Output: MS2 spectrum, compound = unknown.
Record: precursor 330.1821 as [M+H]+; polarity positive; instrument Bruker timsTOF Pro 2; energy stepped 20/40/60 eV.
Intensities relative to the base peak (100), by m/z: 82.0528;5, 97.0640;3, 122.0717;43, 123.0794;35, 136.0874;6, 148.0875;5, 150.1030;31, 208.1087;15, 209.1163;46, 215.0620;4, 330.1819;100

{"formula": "C18H23N3O3", "rdbe": "9", "smiles": "COC(=O)C1CCc2nnc(COc3cc(C)ccc3C)n2CC1", "name": "methyl 3-[(2,5-dimethylphenoxy)methyl]-5H,6H,7H,8H,9H-[1,2,4]triazolo[4,3-a]azepine-7-carboxylate"}
